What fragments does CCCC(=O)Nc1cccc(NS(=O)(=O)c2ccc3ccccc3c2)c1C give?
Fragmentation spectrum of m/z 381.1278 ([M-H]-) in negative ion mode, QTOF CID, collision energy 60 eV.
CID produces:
115.055 3
121.077 7 C7H9N2-
127.055 100
143.050 32
147.056 23 C8H7N2O-
173.108 3 C11H13N2-
175.087 4 C10H11N2O-
191.018 11 C10H7O2S-
191.118 3 C11H15N2O-
247.125 2
Ion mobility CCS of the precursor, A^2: 192.5
